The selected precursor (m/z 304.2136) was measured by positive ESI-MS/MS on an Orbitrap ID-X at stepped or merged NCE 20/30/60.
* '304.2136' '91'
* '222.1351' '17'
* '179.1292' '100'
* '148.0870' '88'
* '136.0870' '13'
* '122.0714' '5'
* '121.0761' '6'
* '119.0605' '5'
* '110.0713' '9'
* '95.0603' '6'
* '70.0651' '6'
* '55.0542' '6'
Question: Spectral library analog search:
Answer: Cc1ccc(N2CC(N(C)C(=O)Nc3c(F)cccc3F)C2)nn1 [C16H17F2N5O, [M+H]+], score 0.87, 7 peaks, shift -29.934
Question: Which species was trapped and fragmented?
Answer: [M+H]+
Question: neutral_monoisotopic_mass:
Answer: 303.2059
Question: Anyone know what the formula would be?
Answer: C16H25N5O
Question: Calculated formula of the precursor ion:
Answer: C16H26N5O+
Question: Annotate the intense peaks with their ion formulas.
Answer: 222.1351 C10H16N5O+; 179.1292 C9H15N4+; 148.0870 C8H10N3+; 136.0870 C7H10N3+; 110.0713 C5H8N3+
Question: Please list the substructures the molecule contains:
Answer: urea
Question: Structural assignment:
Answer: Cc1ccc(N2CC(N(C)C(=O)NC3CCCCC3)C2)nn1
